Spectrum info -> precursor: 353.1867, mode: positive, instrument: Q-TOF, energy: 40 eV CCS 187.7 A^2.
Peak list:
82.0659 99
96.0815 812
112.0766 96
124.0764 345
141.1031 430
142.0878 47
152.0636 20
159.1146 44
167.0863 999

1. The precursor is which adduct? [M+H]+
2. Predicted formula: C21H24N2O3
3. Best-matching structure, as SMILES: NC(=O)CC1(O)CCCN(C(=O)Cc2ccc(-c3ccccc3)cc2)C1
4. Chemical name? 2-[1-(2-{[1,1'-biphenyl]-4-yl}acetyl)-3-hydroxypiperidin-3-yl]acetamide
